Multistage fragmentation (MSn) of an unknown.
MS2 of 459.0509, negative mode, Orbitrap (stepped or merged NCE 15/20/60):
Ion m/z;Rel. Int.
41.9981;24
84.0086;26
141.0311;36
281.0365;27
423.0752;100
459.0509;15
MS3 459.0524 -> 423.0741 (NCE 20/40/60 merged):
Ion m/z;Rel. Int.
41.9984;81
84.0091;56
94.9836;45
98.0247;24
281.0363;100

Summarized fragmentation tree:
C18H15ClF3N4O3S- -(ClH)-> C18H14F3N4O3S-
Question: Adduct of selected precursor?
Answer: [M+Cl]-
Question: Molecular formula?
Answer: C18H15F3N4O3S
Question: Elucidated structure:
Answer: Cc1nn(-c2cccc(C(F)(F)F)c2)c2sc(C(=O)NCC3CNC(=O)O3)cc12
